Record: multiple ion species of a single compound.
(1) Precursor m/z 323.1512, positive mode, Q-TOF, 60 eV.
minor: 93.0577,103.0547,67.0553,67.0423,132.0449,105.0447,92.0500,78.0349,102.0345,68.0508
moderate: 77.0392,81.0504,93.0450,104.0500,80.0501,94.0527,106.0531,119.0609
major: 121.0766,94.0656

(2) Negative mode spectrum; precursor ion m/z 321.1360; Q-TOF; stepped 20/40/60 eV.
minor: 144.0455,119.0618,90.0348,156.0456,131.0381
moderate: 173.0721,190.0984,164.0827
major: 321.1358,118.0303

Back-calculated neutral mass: 322.1439 from 323.1512 as [M+H]+; 322.1433 from 321.1360 as [M-H]-.
Q: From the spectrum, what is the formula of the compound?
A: C18H18N4O2
Q: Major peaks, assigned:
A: from the [M-H]- precursor, 190.0984 C10H12N3O-; 173.0721 C10H9N2O-; 164.0827 C8H10N3O-; 144.0455 C9H6NO-; 118.0303 C7H4NO-
Q: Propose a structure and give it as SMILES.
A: N#Cc1ccc(OC2CN(C(=O)C3CCCc4[nH]ncc43)C2)cc1
Q: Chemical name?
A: 4-{[1-(4,5,6,7-tetrahydro-1H-indazole-4-carbonyl)azetidin-3-yl]oxy}benzonitrile
